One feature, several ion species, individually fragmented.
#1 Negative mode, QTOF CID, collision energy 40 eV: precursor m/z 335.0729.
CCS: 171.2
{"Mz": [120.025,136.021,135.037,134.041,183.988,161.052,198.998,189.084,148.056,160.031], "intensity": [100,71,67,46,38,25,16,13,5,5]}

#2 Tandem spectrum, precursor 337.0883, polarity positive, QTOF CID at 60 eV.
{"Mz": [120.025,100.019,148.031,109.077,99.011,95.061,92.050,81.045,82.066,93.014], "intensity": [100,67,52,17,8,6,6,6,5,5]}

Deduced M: 336.0802 from 335.0729 as [M-H]-, 336.0810 from 337.0883 as [M+H]+.
{"formula": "C13H13FN6O2S", "fragments": "from the [M-H]- precursor, 198.998 C7H4FN2O2S-, 183.988 C7H3FNO2S-, 120.025 C7H3FN-", "smiles": "N#Cc1ccc(S(=O)(=O)NC2CCc3nnnn3CC2)cc1F"}
